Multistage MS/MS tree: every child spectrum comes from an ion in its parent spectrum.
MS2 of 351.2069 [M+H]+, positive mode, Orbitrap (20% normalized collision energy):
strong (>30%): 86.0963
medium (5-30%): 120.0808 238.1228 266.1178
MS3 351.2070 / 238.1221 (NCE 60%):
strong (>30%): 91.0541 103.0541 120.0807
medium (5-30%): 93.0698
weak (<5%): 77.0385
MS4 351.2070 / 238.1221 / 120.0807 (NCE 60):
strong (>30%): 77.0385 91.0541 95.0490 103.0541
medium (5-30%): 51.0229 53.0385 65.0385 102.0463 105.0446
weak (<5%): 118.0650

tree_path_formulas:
C22H27N2O2+, minus C6H11NO gives C16H16NO+, minus C8H6O gives C8H10N+
Question: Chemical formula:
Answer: C22H26N2O2
Question: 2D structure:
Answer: O=C(Cc1ccccc1)NC(Cc1ccccc1)C(=O)N1CCCCC1
